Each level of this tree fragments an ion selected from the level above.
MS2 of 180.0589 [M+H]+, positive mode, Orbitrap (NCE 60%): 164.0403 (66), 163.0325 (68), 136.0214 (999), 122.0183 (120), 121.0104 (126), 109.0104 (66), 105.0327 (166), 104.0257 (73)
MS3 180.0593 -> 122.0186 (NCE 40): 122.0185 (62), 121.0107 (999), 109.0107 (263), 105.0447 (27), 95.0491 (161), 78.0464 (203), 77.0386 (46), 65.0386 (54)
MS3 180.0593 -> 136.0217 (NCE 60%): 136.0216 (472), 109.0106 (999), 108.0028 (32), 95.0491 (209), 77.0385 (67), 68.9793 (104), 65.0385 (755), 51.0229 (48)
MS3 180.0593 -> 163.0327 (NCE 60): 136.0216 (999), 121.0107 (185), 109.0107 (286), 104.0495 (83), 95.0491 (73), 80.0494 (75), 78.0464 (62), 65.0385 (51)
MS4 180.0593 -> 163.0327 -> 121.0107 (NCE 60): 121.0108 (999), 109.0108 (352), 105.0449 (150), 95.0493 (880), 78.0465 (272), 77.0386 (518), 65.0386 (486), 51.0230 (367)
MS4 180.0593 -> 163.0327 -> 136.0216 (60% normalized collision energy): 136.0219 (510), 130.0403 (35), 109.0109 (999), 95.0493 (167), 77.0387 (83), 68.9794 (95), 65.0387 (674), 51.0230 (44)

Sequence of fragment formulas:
C8H10N3S+ -(CH4N2)-> C7H6NS+
C8H10N3S+ -(H3N)-> C8H7N2S+ -(CH2N2)-> C7H5S+
C8H10N3S+ -(H3N)-> C8H7N2S+ -(CHN)-> C7H6NS+
So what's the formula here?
C8H9N3S
Can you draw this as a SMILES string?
c1cccc2c1sc(=NN)n2C
What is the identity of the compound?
Besthorn's hydrazone
